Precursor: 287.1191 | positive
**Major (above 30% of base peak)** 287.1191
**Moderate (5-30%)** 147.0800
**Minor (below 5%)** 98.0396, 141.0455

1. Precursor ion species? [M+H]+
2. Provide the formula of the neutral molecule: C16H15FN2O2
3. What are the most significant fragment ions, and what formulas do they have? 147.0800 C10H11O+; 98.0396 C5H5FN+
4. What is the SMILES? O=C(NC1CCc2ccccc2OC1)c1ccncc1F
5. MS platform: Orbitrap ID-X
6. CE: NCE 20%
